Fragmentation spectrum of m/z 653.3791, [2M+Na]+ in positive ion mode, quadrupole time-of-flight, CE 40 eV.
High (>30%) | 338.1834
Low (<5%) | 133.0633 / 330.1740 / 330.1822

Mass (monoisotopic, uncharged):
315.1947
Any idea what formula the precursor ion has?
C36H50N6NaO4+
Fragment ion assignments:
338.1834 C18H25N3NaO2+
Give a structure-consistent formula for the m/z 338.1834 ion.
C18H25N3NaO2+
What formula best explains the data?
C18H25N3O2
Total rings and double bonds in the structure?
8
functional_groups:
aniline nitrogen, benzene ring, pyrimidine
Canonical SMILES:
O=c1cc(CN(C)c2ccc(C(C)(C)C)cc2)n(C)c(=O)n1C
